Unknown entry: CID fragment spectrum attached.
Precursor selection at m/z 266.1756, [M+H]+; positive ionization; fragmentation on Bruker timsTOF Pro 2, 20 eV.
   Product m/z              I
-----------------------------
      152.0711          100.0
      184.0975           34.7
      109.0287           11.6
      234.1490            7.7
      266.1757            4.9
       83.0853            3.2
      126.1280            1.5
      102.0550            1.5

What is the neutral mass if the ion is [M+H]+? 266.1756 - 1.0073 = 265.1683 Da.
Considering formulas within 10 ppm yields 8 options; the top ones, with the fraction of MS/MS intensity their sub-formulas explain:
C15H23NO3 +2.0 ppm, 98%
C12H24FNO4 -2.3 ppm, 2%
C13H25F2NS +2.8 ppm, 23%
C10H24ClN5O +5.2 ppm, 6%
C9H24N5O2P +5.9 ppm, 7%
Note: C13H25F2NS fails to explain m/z 152.0711, but C15H23NO3 accounts for it as C8H10NO2+.
Preferred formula C15H23NO3 -- +2.0 ppm, RDBE 5, strongest fragment support.
Identify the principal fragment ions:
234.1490 C14H20NO2+, loss of methanol (CH4O)
184.0975 C9H14NO3+, loss of C6H10
152.0711 C8H10NO2+, loss of C7H14O
109.0287 C6H5O2+, loss of C9H19NO
83.0853 C6H11+, loss of C9H13NO3
Substructure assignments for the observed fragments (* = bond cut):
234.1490 *CCN(C(=O)c1occc1C)C1CCC(C)C1
184.0975 *N(CCOC)C(=O)c1occc1C
152.0711 *CCN(*)C(=O)c1occc1C
109.0287 *C(=O)c1occc1C
So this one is N-(2-methoxyethyl)-3-methyl-N-(3-methylcyclopentyl)furan-2-carboxamide, C15H23NO3, with SMILES COCCN(C(=O)c1occc1C)C1CCC(C)C1.
